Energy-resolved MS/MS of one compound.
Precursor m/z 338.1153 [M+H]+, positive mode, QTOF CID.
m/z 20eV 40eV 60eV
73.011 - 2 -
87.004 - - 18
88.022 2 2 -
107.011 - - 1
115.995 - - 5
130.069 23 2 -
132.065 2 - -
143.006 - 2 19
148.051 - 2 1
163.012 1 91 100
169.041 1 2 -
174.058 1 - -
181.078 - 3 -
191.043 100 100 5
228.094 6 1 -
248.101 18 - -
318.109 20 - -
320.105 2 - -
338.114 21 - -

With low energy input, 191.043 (C7H6F3N2O+) is the prominent product ion; with high energy input, 163.012 (C5H2F3N2O+) is.
Question: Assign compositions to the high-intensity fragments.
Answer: 318.109 C13H18F2N3O2S+; 248.101 C10H13F3N3O+; 191.043 C7H6F3N2O+; 163.012 C5H2F3N2O+; 130.069 C6H12NS+
Question: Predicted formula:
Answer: C13H18F3N3O2S
Question: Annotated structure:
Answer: CCn1cc(C(=O)N2CC(C)S(=O)C(C)C2)c(C(F)(F)F)n1
